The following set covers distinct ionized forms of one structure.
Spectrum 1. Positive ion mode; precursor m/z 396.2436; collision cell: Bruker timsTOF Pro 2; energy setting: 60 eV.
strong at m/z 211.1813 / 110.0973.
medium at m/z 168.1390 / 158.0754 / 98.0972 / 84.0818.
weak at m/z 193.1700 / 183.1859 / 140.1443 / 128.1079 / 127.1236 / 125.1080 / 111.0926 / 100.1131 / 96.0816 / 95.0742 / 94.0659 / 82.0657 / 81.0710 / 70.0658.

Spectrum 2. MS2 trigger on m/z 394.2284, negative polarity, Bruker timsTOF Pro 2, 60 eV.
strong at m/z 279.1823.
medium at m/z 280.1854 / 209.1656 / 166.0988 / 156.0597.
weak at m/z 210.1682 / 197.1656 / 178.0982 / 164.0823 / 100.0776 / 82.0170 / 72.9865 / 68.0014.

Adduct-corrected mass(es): 395.2363 from 396.2436 as [M+H]+; 395.2357 from 394.2284 as [M-H]-.
Question: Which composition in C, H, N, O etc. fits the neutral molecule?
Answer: C19H33N5O2S
Question: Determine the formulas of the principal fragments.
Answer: from the [M+H]+ precursor, 211.1813 C12H23N2O+, 168.1390 C10H18NO+, 158.0754 C6H12N3S+, 110.0973 C7H12N+, 98.0972 C6H12N+
Question: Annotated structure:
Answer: n1nc(C(C)(C)C)sc1NC(=O)CN1CCCC(CNC(=O)C(C)(C)C)C1
